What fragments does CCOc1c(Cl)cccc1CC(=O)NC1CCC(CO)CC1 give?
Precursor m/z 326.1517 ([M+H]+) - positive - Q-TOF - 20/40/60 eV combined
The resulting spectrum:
77.0389	33	C6H5+
95.0859	46	C7H11+
130.1232	59	C7H16NO+
141.0107	93	C7H6ClO+
169.0057	100	C8H6ClO2+
326.1527	77	C17H25ClNO3+
Ion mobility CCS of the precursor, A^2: 179.1
